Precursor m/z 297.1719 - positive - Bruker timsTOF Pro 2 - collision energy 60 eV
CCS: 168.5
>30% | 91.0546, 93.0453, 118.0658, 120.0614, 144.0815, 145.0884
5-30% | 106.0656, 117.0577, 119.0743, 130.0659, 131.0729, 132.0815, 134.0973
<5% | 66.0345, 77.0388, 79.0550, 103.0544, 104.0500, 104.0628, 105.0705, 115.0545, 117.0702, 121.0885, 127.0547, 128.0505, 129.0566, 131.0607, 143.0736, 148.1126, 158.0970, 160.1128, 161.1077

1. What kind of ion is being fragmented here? [M+H]+
2. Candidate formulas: C9H22ClFN8 (+2.1 ppm), C17H20N4O (+3.1 ppm), C16H25ClN2O (-3.1 ppm), C11H22F2N4O3 (-4.6 ppm), C14H24N4OS (-8.3 ppm); 20 CHNOPSFCl formulas within 10 ppm
3. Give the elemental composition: C17H20N4O
4. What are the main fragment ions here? 145.0884 C10H11N+, 144.0815 C10H10N+, 118.0658 C8H8N+, 93.0453 C5H5N2+, 91.0546 C7H7+
5. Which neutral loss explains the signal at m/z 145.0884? C7H10N3O
6. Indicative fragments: 91.0546 = benzyl/tropylium
7. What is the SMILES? Cc1cnc(C(=O)N2Cc3ccccc3N(C)CC2C)cn1
